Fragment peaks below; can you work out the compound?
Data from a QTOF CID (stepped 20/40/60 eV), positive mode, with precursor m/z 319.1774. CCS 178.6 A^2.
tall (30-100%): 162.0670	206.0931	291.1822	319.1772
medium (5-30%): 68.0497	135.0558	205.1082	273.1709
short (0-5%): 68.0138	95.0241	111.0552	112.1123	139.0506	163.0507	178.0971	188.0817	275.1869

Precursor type [M+H]+; M(neutral) = 319.1774 - 1.0073 = 318.1701 Da.
Even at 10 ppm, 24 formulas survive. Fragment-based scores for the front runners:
C9H22N10OS +0.8 ppm, 80%
C16H22N4O3 +2.9 ppm, 100%
C9H19FN10O2 +7.8 ppm, 87%
C16H22N4O3 explains the most fragment signal, so it is taken as the formula (+2.9 ppm, 8 rings plus double bonds).
Breaking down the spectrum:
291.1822 C15H23N4O2+, loss of carbon monoxide (CO)
206.0931 C10H12N3O2+, loss of C6H11NO
162.0670 C8H8N3O+, loss of C8H15NO2
135.0558 C7H7N2O+, loss of C9H16N2O2
68.0497 C4H6N+, loss of C12H17N3O3
Annotation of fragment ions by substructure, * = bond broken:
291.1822 *NCCN(C(=O)c1cc(=O)[nH]c(C2CC2)n1)C(*)CC(C)C
206.0931 *CCN(*)C(=O)c1cc(=O)[nH]c(C2CC2)n1
135.0558 *c1cc(=O)[nH]c(C2CC2)n1
The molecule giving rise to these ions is CC(C)CC1C(=O)NCCN1C(=O)c1cc(=O)[nH]c(C2CC2)n1 (C16H22N4O3).
Because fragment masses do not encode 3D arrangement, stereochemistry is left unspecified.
